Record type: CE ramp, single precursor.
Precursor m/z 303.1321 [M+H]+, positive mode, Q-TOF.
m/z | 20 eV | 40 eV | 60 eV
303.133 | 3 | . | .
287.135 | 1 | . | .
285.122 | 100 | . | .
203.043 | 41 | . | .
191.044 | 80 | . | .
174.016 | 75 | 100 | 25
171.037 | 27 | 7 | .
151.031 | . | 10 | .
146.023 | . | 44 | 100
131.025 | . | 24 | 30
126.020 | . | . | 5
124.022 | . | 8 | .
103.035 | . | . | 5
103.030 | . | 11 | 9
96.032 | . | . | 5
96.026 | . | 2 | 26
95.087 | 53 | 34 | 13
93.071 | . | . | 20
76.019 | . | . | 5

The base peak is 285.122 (C14H16F3N2O+) when the collision energy is low and 146.023 (C8H4NO2+) when it is high.
fragments: 285.122 C14H16F3N2O+; 203.043 C8H6F3N2O+; 191.044 C7H6F3N2O+; 174.016 C7H3F3NO+; 146.023 C8H4NO2+; 95.087 C7H11+
formula: C14H17F3N2O2
smiles: O=C(NCC(O)C1CCCC1)c1cccnc1C(F)(F)F
